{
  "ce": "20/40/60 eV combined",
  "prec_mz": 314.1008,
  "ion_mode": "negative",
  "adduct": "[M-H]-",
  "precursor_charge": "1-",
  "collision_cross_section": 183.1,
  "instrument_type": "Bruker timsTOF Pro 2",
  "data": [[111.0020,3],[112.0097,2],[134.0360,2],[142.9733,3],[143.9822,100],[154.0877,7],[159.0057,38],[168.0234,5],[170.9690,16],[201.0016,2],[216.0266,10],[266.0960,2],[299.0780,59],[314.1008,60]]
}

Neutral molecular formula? C13H21N3O2S2
Product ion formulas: 299.0780 C12H17N3O2S2-; 216.0266 C7H10N3OS2-; 170.9690 C5H3N2OS2-; 159.0057 C5H7N2S2-; 143.9822 C4H4N2S2-
Substructure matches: amide; thioether; thiazole
Please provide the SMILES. CSc1sc(NC(=O)CNC(=O)CC(C)(C)C)nc1C
